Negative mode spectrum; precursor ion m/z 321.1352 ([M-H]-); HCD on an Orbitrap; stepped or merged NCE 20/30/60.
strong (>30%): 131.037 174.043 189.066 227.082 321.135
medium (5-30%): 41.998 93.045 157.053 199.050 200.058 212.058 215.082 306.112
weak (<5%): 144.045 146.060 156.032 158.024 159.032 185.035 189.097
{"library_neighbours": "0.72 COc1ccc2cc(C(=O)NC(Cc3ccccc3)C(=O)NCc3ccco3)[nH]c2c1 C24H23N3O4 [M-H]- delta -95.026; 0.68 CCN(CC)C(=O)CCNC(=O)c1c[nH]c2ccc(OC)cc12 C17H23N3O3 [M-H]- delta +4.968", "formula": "C18H18N4O2", "fragments": "227.082 C13H11N2O2-; 189.066 C10H9N2O2-; 174.043 C9H6N2O2-; 93.045 C5H5N2-; 41.998 CNO-", "rdbe": "12", "smiles": "C1C(NC(=O)c2cc3ccc(OC)cc3[nH]2)CN1c1ccccn1"}
